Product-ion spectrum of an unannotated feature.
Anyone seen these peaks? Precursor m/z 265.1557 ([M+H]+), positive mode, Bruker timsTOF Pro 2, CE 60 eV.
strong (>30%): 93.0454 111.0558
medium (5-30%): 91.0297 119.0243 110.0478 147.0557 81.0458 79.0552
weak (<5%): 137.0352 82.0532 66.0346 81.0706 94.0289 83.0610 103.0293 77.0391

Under [M+H]+, neutral M equals 265.1557 - 1.0073 = 264.1484 Da.
Against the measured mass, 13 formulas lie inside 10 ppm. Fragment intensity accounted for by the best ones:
C14H20N2O3 +3.9 ppm, 95%
C12H17FN6 -5.5 ppm, 59%
C7H17FN8O2 +9.7 ppm, 40%
The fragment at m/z 137.0352 argues against C12H17FN6, since only C14H20N2O3 gives a fit, namely C6H5N2O2+.
C14H20N2O3 explains the most fragment signal, so it is taken as the formula (+3.9 ppm, 6 rings plus double bonds).
Fragment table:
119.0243 C6H3N2O+, loss of C8H18O2
111.0558 C5H7N2O+, loss of C9H14O2
110.0478 C5H6N2O+, loss of C9H15O2
93.0454 C5H5N2+, loss of C9H16O3
91.0297 C5H3N2+, loss of C9H18O3
Annotation: CCOc1ncccc1NC(=O)C1CCCOC1C, C14H20N2O3
